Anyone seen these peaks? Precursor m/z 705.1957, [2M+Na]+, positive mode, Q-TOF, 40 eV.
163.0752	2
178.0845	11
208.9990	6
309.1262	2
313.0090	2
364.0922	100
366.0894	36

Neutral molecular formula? C16H20ClNO5
Write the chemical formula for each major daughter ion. 364.0922 C16H20ClNNaO5+, 178.0845 C8H13NNaO2+
Which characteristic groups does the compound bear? carboxylic acid; amide; benzene ring; aryl chloride
Any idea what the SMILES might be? O=C(O)CCN(C(=O)COc1ccccc1Cl)C1CCOCC1
